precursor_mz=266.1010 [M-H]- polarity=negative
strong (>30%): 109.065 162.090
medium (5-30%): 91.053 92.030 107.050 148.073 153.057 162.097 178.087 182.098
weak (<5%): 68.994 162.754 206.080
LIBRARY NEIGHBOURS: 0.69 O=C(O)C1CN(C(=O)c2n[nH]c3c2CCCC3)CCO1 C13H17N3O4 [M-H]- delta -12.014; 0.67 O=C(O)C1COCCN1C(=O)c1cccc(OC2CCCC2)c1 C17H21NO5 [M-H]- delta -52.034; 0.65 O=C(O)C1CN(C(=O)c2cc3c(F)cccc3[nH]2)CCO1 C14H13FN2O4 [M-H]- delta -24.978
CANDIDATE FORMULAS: C11H16F3NO3 (+0.2 ppm), C17H17NS (+0.4 ppm), C7H15F2N7S (+1.9 ppm), C9H21N3O2S2 (+2.8 ppm), C17H14FNO (+8.7 ppm); 18 CHNOPSFCl formulas within 10 ppm
FORMULA: C11H16F3NO3
PRECURSOR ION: C11H15F3NO3-
FRAGMENTS: 153.057 C8H9O3-, 148.073 C7H10F2O-
RDBE: 3
SMILES: CN(CC(F)(F)F)C(=O)C1CCCC(C(=O)O)C1
INSTRUMENT: Bruker timsTOF Pro 2
COLLISION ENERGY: 40 eV
CCS: 174.4
